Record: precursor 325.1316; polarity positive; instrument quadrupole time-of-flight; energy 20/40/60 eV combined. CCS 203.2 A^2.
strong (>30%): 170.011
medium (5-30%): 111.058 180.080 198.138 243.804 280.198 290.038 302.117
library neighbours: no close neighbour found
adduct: [M+H]+
candidate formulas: C16H21ClN2O3 (+0.8 ppm), C12H19F3N4OS (+3.6 ppm), C10H21F4N2O3P (+5.3 ppm), C12H17ClN8O (+9.1 ppm); 48 CHNOPSFCl formulas within 10 ppm
formula: C16H21ClN2O3
smiles: COc1cc(C(=O)N2CCC3OCCN(C)C3C2)ccc1Cl
name: 6-(4-chloro-3-methoxybenzoyl)-4-methyl-octahydro-2H-pyrido[4,3-b][1,4]oxazine
